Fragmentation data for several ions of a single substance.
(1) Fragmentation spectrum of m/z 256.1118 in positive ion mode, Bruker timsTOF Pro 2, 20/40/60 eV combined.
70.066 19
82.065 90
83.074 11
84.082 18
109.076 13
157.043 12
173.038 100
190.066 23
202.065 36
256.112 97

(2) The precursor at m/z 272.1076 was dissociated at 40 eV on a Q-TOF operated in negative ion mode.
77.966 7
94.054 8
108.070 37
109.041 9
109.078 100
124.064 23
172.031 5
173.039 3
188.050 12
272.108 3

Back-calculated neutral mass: 273.1151 from 256.1118 as [M+H-H2O]+; 273.1149 from 272.1076 as [M-H]-.
FORMULA	C11H19N3O3S
FRAGMENTS	from the [M-H]- precursor, 188.050 C6H10N3O2S-, 109.078 C6H9N2-, 108.070 C6H8N2-, 94.054 C5H6N2-, 77.966 NO2S-
SMILES	CC(C)c1nc(S(=O)(=O)NCC(O)C2CC2)c[nH]1
